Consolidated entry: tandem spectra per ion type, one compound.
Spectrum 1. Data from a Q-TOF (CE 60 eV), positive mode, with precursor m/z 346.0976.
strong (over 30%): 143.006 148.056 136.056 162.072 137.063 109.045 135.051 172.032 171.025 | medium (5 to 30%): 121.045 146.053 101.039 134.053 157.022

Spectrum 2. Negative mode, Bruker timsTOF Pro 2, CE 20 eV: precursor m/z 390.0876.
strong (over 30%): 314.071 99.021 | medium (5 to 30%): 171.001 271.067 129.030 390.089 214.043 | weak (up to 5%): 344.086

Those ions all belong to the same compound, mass 345.0903 from 346.0976 as [M+H]+, 345.0894 from 390.0876 as [M+HCOO]-.
- Which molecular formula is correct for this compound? C14H17ClFN3O4
- Product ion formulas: from the [M+H]+ precursor, 162.072 C10H9FN+; 148.056 C9H7FN+; 143.006 C7H5ClF+; 137.063 C8H8FN+; 136.056 C8H7FN+
- Can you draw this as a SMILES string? NC(=O)NC(CO)C(=O)N1CCOC(c2ccc(F)cc2Cl)C1
- Molecule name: {1-[2-(2-chloro-4-fluorophenyl)morpholin-4-yl]-3-hydroxy-1-oxopropan-2-yl}urea
